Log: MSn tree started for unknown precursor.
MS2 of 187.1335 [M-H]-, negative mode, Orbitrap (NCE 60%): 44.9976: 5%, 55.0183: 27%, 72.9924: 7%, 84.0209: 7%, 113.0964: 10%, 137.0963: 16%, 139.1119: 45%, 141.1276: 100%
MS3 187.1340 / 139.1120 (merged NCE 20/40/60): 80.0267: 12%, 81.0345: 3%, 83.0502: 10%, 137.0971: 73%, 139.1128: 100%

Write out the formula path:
C10H19O3-, minus CH4O2 gives C9H15O-
1. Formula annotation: C10H20O3
2. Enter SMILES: CCCCCCCCC(O)C(=O)O
3. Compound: hydroxydecanoic acid
